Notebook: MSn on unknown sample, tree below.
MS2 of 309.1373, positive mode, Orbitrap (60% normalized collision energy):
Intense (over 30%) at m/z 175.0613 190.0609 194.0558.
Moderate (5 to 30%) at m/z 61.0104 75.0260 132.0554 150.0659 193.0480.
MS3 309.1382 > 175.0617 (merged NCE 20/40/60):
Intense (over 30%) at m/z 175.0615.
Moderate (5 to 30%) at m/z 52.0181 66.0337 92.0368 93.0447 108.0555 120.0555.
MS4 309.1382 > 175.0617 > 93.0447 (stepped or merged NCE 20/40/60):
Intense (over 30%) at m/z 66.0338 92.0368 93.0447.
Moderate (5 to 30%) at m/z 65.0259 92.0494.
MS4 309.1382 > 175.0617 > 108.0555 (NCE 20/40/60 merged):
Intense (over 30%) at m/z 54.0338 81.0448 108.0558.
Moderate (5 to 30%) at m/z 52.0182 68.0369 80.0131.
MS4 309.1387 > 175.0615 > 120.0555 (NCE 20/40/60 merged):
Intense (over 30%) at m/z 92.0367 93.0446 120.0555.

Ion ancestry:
C14H21N4O2S+ -(C6H14OS)-> C8H7N4O+ -(C2HNO)-> C6H6N3+
Adduct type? [M+H]+. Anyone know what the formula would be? C14H20N4O2S. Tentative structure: COc1c(C(=O)NCCSC(C)C)cnc2c1cnn2C.
